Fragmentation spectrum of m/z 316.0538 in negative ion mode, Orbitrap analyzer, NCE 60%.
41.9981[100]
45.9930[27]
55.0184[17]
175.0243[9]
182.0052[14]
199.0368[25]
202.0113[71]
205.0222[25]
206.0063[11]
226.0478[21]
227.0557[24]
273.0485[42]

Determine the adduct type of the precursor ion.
[M-H]-
Suggest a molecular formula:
C12H10F3N3O4
Determine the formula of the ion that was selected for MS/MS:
C12H9F3N3O4-
Which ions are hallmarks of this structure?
41.9981 = cyanate
Anyone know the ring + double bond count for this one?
8
Identify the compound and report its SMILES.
CC1(C)NC(=O)N(c2ccc([N+](=O)[O-])c(C(F)(F)F)c2)C1=O
Identified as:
nilutamide
